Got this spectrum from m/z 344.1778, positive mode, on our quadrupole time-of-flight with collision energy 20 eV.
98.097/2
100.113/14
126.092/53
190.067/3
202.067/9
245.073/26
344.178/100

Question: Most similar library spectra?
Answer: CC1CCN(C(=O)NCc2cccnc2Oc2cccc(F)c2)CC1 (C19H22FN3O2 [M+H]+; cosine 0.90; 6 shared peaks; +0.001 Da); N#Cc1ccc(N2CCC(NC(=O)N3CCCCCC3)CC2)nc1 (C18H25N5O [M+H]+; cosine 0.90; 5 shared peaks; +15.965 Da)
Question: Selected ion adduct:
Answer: [M+H]+
Question: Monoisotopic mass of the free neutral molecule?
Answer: 343.1696
Question: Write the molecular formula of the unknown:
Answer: C19H22FN3O2
Question: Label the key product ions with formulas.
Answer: 245.073 C13H10FN2O2+, 202.067 C12H9FNO+, 190.067 C11H9FNO+, 126.092 C7H12NO+, 100.113 C6H14N+
Question: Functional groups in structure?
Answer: urea, benzene ring, pyridine, piperidine, aryl fluoride
Question: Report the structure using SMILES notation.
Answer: CC1CCCCN1C(=O)NCc1cccnc1Oc1cccc(F)c1
Question: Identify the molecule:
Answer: N-{[2-(3-fluorophenoxy)pyridin-3-yl]methyl}-2-methylpiperidine-1-carboxamide
